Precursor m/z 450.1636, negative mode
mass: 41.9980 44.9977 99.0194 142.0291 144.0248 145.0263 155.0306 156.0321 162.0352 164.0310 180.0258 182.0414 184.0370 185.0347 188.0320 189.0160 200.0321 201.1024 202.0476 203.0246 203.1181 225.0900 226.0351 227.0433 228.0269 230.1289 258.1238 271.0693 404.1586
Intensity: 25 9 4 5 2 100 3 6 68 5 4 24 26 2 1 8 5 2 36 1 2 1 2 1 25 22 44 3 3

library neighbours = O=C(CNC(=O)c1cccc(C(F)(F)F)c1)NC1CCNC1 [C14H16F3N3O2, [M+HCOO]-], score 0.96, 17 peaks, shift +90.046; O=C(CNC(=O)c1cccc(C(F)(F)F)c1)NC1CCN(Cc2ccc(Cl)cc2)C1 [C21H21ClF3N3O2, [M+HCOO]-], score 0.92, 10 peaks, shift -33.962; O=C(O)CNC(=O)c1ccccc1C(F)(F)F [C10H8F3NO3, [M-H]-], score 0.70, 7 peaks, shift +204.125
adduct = [M+HCOO]-
formula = C21H22F3N3O2
diagnostic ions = 41.9980 = cyanate
smiles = O=C(CNC(=O)c1cccc(C(F)(F)F)c1)NC1CCN(Cc2ccccc2)C1
instrument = Orbitrap ID-X
collision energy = NCE 60%
